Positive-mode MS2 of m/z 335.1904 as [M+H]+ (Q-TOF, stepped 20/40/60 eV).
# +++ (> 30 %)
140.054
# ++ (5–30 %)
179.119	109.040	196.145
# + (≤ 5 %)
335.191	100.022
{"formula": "C17H26N4OS", "fragments": "179.119 C10H15N2O+; 140.054 C7H10NS+; 109.040 C5H5N2O+", "groups": "amide, pyrazole, thiazole", "smiles": "CCC(CC)n1nc(C(=O)NC(C)(C)c2nc(C)cs2)cc1C"}
